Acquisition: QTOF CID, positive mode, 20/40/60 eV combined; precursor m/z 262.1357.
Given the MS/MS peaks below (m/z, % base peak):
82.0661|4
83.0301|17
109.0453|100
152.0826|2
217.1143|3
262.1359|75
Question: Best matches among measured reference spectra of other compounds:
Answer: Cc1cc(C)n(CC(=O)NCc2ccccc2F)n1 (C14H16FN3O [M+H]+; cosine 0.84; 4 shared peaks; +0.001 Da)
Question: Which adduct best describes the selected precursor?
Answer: [M+H]+
Question: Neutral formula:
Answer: C14H16FN3O
Question: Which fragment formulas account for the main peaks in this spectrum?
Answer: 109.0453 C7H6F+; 82.0661 C5H8N+
Question: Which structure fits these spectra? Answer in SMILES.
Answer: Fc1cccc(CN2CCC(c3nnco3)CC2)c1
Question: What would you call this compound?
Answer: 1-[(3-fluorophenyl)methyl]-4-(1,3,4-oxadiazol-2-yl)piperidine
